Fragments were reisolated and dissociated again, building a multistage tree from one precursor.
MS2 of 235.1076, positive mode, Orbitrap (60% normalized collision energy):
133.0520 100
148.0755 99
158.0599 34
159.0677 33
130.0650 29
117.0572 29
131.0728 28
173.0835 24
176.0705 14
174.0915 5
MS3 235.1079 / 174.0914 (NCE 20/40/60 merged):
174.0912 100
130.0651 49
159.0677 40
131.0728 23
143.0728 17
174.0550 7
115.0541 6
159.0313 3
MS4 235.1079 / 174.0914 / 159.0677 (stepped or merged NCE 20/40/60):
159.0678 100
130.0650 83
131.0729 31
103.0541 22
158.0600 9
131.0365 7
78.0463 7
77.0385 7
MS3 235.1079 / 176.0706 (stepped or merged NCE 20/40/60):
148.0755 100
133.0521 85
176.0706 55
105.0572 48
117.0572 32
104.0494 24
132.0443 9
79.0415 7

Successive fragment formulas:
C12H15N2O3+, minus CH3NO2 gives C11H12NO+, minus CH3 gives C10H9NO+
C12H15N2O3+, minus C2H5NO gives C10H10NO2+
What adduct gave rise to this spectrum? [M+H]+. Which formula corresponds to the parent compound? C12H14N2O3. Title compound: 5-Methoxy-dl-tryptophan. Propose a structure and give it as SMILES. COc1ccc2[nH]cc(CC(N)C(=O)O)c2c1. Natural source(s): Solanum lycopersicum.
